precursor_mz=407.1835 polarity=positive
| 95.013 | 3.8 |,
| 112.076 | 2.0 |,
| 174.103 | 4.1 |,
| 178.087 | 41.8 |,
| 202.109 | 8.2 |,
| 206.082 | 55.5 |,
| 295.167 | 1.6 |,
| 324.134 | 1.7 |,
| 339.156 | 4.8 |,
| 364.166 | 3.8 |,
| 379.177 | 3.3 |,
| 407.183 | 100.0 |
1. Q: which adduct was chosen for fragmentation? [M+H]+
2. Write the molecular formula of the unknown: C21H22N6O3
3. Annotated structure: O=C(Nc1cccc(-c2nnnn2C2CC2)c1)C1CCN(C(=O)c2ccco2)CC1
4. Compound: N-[3-(1-cyclopropyl-1H-1,2,3,4-tetrazol-5-yl)phenyl]-1-(furan-2-carbonyl)piperidine-4-carboxamide
5. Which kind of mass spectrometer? Bruker timsTOF Pro 2
6. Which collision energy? 20 eV
7. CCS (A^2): 188.8
